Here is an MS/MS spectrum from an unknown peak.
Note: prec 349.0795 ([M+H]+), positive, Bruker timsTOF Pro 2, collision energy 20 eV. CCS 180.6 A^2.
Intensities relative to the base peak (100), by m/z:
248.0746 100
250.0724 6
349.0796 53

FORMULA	C15H16N4O2S2
SMILES	CCOc1ccc(-c2nc(CSc3nnc[nH]3)cs2)cc1OC
